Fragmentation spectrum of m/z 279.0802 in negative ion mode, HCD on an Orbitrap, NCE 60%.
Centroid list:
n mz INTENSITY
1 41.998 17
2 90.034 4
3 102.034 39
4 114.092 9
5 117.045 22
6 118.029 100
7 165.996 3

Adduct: [M-H]-
Neutral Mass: 280.0882
Precursor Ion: C13H15N2O3S-
Fragments: 165.996 C7H4NO2S-; 114.092 C6H12NO-; 102.034 C7H4N-; 41.998 CNO-
Diagnostic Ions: 41.998 = cyanate
Formula: C13H16N2O3S
Rdbe: 7
Groups: amide, nitrile, sulfonamide, benzene ring
Smiles: CC(C)CCC(=O)NS(=O)(=O)c1cccc(C#N)c1
